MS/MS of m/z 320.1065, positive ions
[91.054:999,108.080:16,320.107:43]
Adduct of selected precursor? [M+H]+
Proposed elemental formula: C15H17N3O3S
Detected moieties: amide; imide; urea; thioether; benzene ring
Structure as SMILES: O=C(CN1C(=O)NC2(CCSC2)C1=O)NCc1ccccc1
Instrument: Orbitrap ID-X
Collision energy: 20% (normalized)
